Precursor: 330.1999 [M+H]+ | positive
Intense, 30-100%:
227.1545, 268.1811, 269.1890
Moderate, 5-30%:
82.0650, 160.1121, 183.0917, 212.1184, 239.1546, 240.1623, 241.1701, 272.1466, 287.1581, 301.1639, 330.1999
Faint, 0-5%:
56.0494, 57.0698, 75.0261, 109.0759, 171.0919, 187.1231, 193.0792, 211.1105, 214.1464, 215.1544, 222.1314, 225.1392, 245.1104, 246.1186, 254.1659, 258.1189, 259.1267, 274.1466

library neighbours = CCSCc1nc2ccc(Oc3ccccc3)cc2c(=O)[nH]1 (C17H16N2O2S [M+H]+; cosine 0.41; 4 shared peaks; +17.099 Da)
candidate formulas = C19H27N3S (+0.2 ppm), C18H29ClFNO (+1.4 ppm), C14H30F2NO3P (-1.6 ppm), C17H29FNO2P (+1.9 ppm), C21H28ClN (+4.8 ppm); 14 CHNOPSFCl formulas within 5 ppm
formula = C19H27N3S
smiles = CCSC1=NC2(CCNCC2)N=C1c1ccc(C(C)(C)C)cc1
instrument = Orbitrap ID-X
collision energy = 45% (normalized)
